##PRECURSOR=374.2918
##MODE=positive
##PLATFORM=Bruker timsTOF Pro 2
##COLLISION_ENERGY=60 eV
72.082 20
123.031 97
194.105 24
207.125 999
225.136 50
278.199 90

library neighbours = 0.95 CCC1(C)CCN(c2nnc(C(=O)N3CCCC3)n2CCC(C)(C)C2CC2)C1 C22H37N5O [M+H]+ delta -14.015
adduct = [M+H]+
neutral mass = 373.2842
formula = C21H35N5O
smiles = CCC1(C)CCN(c2nnc(C(=O)N3CCCC3)n2CC2CCC(C)C2)C1
